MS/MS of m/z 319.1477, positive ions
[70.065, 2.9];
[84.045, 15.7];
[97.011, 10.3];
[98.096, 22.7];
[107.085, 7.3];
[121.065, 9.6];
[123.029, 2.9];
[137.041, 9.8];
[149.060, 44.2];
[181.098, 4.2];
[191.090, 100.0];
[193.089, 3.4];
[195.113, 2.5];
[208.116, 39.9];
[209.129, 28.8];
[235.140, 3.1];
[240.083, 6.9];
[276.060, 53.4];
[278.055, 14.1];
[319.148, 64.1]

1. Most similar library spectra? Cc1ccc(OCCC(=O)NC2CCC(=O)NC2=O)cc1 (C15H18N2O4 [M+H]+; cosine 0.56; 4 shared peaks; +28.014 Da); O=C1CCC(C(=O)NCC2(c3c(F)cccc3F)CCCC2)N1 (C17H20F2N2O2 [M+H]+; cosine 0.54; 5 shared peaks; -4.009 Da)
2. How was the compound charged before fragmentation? [M+H]+
3. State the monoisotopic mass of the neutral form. 318.1402
4. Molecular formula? C17H22N2O2S
5. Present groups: amide; lactam; thiophene
6. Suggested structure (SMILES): O=C1CCC(C(=O)N2CCCCCC2C=Cc2cccs2)N1
7. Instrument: Bruker timsTOF Pro 2
8. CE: 20 eV
9. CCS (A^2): 166.5
